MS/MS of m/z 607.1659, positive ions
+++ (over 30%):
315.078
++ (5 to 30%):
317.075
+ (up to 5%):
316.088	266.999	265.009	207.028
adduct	[2M+Na]+
neutral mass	292.0882
formula	C14H16N2O3S
instrument	Bruker timsTOF Pro 2
collision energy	60 eV
ccs	235.1
